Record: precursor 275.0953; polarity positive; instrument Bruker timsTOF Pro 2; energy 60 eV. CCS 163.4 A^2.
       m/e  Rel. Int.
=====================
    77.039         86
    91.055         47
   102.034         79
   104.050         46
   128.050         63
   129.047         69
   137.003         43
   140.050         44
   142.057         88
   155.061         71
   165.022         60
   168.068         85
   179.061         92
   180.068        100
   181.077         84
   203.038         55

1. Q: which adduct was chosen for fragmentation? [M+H]+
2. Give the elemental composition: C15H15ClN2O
3. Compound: 2-chloro-4-{2-hydroxy-4-azatricyclo[4.2.1.0,3,7]nonan-4-yl}benzonitrile
4. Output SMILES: N#Cc1ccc(N2CC3CC4CC3C2C4O)cc1Cl
